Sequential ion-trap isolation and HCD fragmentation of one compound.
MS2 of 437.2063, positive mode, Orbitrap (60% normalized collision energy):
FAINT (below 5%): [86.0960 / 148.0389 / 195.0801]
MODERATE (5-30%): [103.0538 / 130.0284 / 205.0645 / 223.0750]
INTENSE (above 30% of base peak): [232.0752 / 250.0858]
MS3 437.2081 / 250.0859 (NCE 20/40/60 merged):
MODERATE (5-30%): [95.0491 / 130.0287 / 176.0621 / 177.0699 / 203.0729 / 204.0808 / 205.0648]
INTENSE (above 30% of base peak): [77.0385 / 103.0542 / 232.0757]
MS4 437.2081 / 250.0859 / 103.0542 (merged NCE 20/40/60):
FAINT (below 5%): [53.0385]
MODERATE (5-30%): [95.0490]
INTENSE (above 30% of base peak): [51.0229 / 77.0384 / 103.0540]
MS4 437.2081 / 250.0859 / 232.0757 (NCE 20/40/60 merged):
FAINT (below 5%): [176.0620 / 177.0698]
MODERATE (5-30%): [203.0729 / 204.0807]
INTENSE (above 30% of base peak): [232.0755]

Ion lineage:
C25H29N2O5+, minus C9H17NO3 gives C16H12NO2+, minus C8H5NO2 gives C8H7+
C25H29N2O5+, minus C9H17NO3 gives C16H12NO2+, minus H2O gives C16H10NO+
Adduct	[M+H]+
Formula	C25H28N2O5
Smiles	CCOC(=O)C(CC(C)C)NC(=O)C(Cc1ccccc1)N1C(=O)c2ccccc2C1=O
